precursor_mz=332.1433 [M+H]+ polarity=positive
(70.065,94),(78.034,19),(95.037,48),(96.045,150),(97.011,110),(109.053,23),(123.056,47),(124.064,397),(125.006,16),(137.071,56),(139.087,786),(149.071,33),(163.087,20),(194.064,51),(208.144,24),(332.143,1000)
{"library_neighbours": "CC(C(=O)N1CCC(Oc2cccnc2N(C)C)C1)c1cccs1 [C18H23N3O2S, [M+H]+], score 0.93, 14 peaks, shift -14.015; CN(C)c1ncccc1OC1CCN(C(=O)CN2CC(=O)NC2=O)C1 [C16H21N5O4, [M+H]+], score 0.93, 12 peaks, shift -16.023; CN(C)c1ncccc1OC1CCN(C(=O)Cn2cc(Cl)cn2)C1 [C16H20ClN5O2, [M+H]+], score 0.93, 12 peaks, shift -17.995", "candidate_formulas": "C25H17N (-0.2 ppm), C17H18F5N (+0.3 ppm), C8H23FN7O2PS (+1.4 ppm), C17H21N3O2S (+1.7 ppm), C18H22NO3P (+6.9 ppm); 53 CHNOPSFCl formulas within 10 ppm", "formula": "C17H21N3O2S", "precursor_ion": "C17H22N3O2S+", "fragments": "194.064 C10H12NOS+; 139.087 C7H11N2O+; 137.071 C7H9N2O+; 124.064 C6H8N2O+; 97.011 C5H5S+; 96.045 C5H6NO+; 95.037 C5H5NO+; 70.065 C4H8N+", "smiles": "CN(C)c1ncccc1OC1CCN(C(=O)Cc2cccs2)C1", "instrument": "Bruker timsTOF Pro 2", "collision_energy": "20/40/60 eV combined", "ccs": "167.4"}
